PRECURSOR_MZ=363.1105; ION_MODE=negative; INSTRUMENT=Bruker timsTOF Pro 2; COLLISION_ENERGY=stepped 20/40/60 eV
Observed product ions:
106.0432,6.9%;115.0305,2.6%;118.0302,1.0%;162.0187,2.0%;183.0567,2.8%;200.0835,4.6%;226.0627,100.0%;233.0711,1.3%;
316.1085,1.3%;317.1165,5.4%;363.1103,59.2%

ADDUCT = [M-H]-
FORMULA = C19H16N4O4
SMILES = Cc1cc(=O)[nH]c(-c2cccc(NC(=O)c3cccc(C)c3[N+](=O)[O-])c2)n1
